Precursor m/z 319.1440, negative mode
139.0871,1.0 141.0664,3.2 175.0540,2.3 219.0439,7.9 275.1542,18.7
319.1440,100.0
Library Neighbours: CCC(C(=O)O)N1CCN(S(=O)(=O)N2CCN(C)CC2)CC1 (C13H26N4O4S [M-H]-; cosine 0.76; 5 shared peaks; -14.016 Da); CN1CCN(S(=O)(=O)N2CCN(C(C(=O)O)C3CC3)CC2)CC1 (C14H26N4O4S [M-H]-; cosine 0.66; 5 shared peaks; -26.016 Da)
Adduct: [M-H]-
Neutral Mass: 320.1518
Formula: C12H24N4O4S
Fragments: 275.1542 C11H23N4O2S-; 219.0439 C7H11N2O4S-; 141.0664 C6H9N2O2-
Smiles: CC(C(=O)O)N1CCN(S(=O)(=O)N2CCN(C)CC2)CC1
Name: 2-{4-[(4-methylpiperazin-1-yl)sulfonyl]piperazin-1-yl}propanoic acid
Instrument: Orbitrap ID-X
Collision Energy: 20% (normalized)
